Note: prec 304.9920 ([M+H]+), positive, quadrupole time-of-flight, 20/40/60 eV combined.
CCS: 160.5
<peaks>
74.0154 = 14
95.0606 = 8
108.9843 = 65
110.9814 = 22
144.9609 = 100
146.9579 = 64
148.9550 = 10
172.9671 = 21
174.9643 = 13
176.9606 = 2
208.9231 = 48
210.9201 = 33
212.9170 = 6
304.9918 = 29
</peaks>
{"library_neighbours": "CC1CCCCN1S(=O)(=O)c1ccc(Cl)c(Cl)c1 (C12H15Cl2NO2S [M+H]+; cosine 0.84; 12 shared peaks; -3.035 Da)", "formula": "C11H10Cl2N2O2S", "fragments": "208.9231 C6H3Cl2O2S+; 144.9609 C6H3Cl2+; 108.9843 C6H2Cl+; 95.0606 C5H7N2+; 74.0154 C6H2+", "smiles": "n1(S(=O)(=O)c2ccc(Cl)c(Cl)c2)nc(C)cc1C"}
